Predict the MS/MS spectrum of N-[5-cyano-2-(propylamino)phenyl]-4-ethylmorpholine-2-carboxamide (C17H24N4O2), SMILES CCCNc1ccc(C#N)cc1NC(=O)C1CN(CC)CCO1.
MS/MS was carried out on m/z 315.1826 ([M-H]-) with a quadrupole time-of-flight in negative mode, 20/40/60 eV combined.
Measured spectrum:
Mass I(rel)
131.0495 0.26
132.0566 0.13
142.0414 0.33
155.0494 0.04
158.0366 0.13
168.0565 0.02
170.0722 0.05
172.0874 0.04
174.1042 0.29
184.0883 0.11
200.0825 0.02
208.0872 0.02
255.1253 0.11
267.1621 0.02
268.1332 0.02
315.1830 1.00
